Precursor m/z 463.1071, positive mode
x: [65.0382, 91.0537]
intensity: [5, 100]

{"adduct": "[M+H]+", "candidate_formulas": "C23H18N4O5S (+0.1 ppm), C15H14N10O8 (+0.5 ppm), C12H26ClF3N4O5S2 (+2.8 ppm), C24H14N8OS (-2.8 ppm); 200 CHNOPSFCl formulas within 5 ppm", "formula": "C23H18N4O5S", "precursor_ion": "C23H19N4O5S+", "fragments": "91.0537 C7H7+; 65.0382 C5H5+", "rdbe": "17", "smiles": "c12ccc(S(=O)(=O)Nc3ccc4ncn(Cc5ccccc5)c(=O)c4c3)cc1NC(=O)CO2", "instrument": "Orbitrap ID-X", "collision_energy": "NCE 60%"}
